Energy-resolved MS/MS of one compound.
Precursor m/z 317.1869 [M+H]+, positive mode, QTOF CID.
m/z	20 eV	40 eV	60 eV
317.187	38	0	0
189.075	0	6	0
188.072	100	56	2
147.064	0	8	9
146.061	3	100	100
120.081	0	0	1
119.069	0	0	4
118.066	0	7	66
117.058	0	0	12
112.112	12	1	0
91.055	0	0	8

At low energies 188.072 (C11H10NO2+) dominates the spectrum; 146.061 (C9H8NO+) does so at high energies.
FRAGMENTS: 188.072 C11H10NO2+; 146.061 C9H8NO+; 118.066 C8H8N+; 117.058 C8H7N+; 112.112 C7H14N+
FORMULA: C18H24N2O3
SMILES: CCC1(CO)CCCN1C(=O)c1ccc2c(c1)CCN2C(C)=O
